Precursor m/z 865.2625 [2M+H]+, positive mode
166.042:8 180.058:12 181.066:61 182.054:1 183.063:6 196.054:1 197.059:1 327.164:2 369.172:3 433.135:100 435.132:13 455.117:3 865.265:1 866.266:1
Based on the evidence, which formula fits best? C22H25ClN2O3S
Precursor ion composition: C44H51Cl2N4O6S2+
Annotation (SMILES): CC(=O)N1CCc2ccc(S(=O)(=O)N3CC(C)(C)c4c(Cl)cccc43)cc2CC1
MS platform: Bruker timsTOF Pro 2
Which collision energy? stepped 20/40/60 eV
CCS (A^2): 282.1
